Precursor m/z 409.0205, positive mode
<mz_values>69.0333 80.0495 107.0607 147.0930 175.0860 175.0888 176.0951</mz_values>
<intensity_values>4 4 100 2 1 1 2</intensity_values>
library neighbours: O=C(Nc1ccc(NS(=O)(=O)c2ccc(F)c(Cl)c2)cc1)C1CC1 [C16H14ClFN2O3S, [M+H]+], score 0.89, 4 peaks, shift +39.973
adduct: [M+H]+
neutral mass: 408.0143
formula: C17H17BrN2O3S
precursor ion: C17H18BrN2O3S+
smiles: Cc1ccc(Br)cc1S(=O)(=O)Nc1ccc(NC(=O)C2CC2)cc1
instrument: Bruker timsTOF Pro 2
collision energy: 40 eV
ccs: 191.2
